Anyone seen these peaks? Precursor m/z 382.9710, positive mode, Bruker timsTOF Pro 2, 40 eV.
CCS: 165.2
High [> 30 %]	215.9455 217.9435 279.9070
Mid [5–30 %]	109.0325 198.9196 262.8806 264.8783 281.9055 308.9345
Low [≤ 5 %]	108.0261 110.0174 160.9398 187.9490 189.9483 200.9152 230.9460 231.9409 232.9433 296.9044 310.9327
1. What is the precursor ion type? [M+H]+
2. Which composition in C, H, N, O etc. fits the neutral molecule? C11H12BrFN2O5S
3. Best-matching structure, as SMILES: c1c(C(N)=O)c(F)cc(Br)c1S(=O)(=O)NCCC(=O)OC
